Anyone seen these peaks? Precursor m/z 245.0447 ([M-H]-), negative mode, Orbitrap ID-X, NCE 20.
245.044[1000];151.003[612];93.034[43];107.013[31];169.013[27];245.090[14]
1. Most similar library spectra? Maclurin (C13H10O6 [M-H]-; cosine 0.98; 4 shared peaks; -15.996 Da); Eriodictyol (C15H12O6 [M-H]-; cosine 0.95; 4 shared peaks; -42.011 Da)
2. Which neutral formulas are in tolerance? C8H11ClN4O3 (0.0 ppm), C8H10F4O4 (+1.8 ppm), C14H11FOS (+2.1 ppm), C13H10O5 (-3.4 ppm), C5H12ClFN4O4 (-4.6 ppm); 11 CHNOPSFCl formulas within 5 ppm
3. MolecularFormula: C13H10O5
4. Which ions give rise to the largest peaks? 151.003 C7H3O4-; 107.013 C6H3O2-; 93.034 C6H5O-
5. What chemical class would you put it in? Benzenoids > Benzene and substituted derivatives
6. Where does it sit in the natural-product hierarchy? Polyketides; Phloroglucinols; Acyl phloroglucinols
7. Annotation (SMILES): O=C(c1ccc(O)cc1)c1c(O)cc(O)cc1O
8. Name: iriflophenone
